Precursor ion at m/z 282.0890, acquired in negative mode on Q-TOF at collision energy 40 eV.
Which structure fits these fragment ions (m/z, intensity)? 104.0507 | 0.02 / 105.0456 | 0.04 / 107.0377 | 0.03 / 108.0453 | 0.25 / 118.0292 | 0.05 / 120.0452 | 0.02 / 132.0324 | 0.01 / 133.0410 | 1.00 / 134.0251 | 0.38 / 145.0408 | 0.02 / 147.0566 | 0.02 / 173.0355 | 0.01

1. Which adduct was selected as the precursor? [M-H]-
2. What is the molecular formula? C15H13N3O3
3. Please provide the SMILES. c1(C)ccn(CC(=O)Nc2ccccc2O)c(=O)c1C#N
